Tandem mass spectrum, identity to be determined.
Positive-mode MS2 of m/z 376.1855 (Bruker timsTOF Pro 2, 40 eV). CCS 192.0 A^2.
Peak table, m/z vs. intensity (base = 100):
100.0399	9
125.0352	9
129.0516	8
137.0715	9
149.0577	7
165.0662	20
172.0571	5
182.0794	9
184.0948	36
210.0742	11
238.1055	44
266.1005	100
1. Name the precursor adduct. [M+H]+
2. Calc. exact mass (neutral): 375.1770
3. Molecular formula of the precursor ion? C17H25F3N3O3+
4. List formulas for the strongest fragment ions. 238.1055 C10H15F3NO2+; 184.0948 C7H13F3NO+; 165.0662 C8H9N2O2+
5. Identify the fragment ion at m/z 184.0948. C7H13F3NO+
6. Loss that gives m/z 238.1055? C7H10N2O
7. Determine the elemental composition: C17H24F3N3O3
8. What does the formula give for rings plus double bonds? 6
9. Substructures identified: amide, alcohol, piperidine, trifluoromethyl
10. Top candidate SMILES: O=C(CCc1nc(C2CCCC2)no1)N1CCC(C(O)C(F)(F)F)CC1
